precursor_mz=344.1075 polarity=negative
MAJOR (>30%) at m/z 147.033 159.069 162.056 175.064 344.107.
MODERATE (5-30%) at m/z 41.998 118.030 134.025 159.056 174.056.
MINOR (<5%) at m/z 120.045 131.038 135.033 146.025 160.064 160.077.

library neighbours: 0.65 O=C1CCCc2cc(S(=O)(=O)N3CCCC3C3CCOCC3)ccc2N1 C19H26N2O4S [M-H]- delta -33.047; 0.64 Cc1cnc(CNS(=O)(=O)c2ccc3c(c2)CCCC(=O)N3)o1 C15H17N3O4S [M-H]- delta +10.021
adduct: [M-H]-
formula: C17H19N3O3S
smiles: CN(Cc1cccnc1)S(=O)(=O)c1ccc2c(c1)CCCC(=O)N2
instrument: Orbitrap ID-X, MSn scans merged into one pseudo-MS2
collision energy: stepped or merged NCE 20/40/45/60
